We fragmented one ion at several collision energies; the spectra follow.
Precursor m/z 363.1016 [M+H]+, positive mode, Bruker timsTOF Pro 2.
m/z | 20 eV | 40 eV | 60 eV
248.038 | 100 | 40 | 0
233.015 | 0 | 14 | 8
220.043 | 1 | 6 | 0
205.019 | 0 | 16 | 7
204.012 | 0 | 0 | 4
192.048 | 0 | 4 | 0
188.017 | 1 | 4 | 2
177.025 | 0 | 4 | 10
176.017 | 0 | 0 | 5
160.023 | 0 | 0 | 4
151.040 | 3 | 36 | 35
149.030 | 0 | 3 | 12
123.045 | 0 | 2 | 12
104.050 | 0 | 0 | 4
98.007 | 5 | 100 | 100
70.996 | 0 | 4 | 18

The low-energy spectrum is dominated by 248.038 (C12H10NO3S+), the high-energy spectrum by 98.007 (C4H4NS+).
- Major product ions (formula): 248.038 C12H10NO3S+; 205.019 C10H7NO2S+; 151.040 C8H7O3+; 123.045 C7H7O2+; 98.007 C4H4NS+
- Give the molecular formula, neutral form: C17H18N2O5S
- Give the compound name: 1-{3-methoxy-4-[(1,3-thiazol-4-yl)methoxy]benzoyl}pyrrolidine-2-carboxylic acid
- Canonical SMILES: COc1cc(C(=O)N2CCCC2C(=O)O)ccc1OCc1cscn1
